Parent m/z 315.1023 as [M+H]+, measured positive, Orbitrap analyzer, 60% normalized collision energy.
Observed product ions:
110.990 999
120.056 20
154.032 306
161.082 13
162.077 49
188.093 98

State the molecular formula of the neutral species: C14H14N6OS. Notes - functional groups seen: amide, aniline nitrogen, thiophene, pyrazole. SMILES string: O=C(NCCNc1ccc(-n2cccn2)nn1)c1cccs1.
